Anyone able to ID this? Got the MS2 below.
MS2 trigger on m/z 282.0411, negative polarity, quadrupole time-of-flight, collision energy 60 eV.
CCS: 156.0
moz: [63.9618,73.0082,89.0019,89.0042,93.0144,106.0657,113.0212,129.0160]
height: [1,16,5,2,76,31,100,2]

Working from [M-H]-: M = 282.0411 + 1.0073 = 283.0484 Da.
Elemental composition C13H11F2NO2S (+1.8 ppm, RDBE 8), picked from 40 formulas within 10 ppm.
Formulas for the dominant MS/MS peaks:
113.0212 C6H3F2-, loss of C7H7NO2S
106.0657 C7H8N-, loss of C6H2F2O2S
93.0144 C6H2F-, loss of C7H8FNO2S
73.0082 C6H-, loss of C7H9F2NO2S
These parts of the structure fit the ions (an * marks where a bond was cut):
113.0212 *c1ccc(F)c(F)c1
106.0657 *Nc1ccccc1C
73.0082 *c1ccccc1*
Solution: 3,4-difluoro-N-(2-methylphenyl)benzene-1-sulfonamide (C13H11F2NO2S), SMILES Cc1ccccc1NS(=O)(=O)c1ccc(F)c(F)c1.
